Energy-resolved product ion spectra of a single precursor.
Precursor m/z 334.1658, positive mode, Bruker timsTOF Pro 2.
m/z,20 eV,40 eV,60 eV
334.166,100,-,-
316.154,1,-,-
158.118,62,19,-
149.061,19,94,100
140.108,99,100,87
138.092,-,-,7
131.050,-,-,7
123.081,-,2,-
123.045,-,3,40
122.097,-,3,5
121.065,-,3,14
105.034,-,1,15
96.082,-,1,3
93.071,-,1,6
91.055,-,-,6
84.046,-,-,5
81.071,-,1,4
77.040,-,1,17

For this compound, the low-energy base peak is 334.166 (C18H24NO5+) and the high-energy base peak is 149.061 (C9H9O2+).
1. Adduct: [M+H]+
2. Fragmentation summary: 158.118 C8H16NO2+, 149.061 C9H9O2+, 140.108 C8H14NO+, 123.045 C7H7O2+, 121.065 C8H9O+, 105.034 C7H5O+, 77.040 C6H5+
3. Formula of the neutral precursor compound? C18H23NO5
4. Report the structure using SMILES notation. O=C(O)CCC1CCCCN1C(=O)Cc1ccc2c(c1)OCCO2
